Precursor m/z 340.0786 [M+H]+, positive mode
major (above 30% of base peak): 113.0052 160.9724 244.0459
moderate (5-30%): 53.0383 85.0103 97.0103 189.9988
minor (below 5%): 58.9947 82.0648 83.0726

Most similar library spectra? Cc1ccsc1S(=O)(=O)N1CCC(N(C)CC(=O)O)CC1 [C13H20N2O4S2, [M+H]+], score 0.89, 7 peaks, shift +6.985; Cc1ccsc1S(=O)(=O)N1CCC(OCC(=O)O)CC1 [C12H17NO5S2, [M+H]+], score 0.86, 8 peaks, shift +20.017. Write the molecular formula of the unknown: C14H17N3O3S2. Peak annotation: 244.0459 C10H14NO2S2+, 189.9988 C6H8NO2S2+, 160.9724 C5H5O2S2+, 97.0103 C5H5S+, 85.0103 C4H5S+, 53.0383 C4H5+. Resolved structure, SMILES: Cc1ccc(S(=O)(=O)N2CCCC(Oc3ncccn3)C2)s1. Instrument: Orbitrap ID-X. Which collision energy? stepped or merged NCE 15/20/30/60.
